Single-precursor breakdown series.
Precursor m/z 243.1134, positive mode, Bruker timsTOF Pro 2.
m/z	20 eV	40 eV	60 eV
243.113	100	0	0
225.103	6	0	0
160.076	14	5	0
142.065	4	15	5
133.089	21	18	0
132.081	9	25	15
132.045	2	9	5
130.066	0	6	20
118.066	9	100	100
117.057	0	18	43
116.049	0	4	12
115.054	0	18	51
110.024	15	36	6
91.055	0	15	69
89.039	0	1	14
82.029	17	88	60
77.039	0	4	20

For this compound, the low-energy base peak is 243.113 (C14H15N2O2+) and the high-energy base peak is 118.066 (C8H8N+).
Adduct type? [M+H]+. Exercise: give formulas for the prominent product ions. 160.076 C10H10NO+, 142.065 C10H8N+, 133.089 C9H11N+, 132.081 C9H10N+, 130.066 C9H8N+, 118.066 C8H8N+, 117.057 C8H7N+, 116.049 C8H6N+. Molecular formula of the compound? C14H14N2O2. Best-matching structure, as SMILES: Cc1cc(C(=O)N2c3ccccc3CC2C)on1.
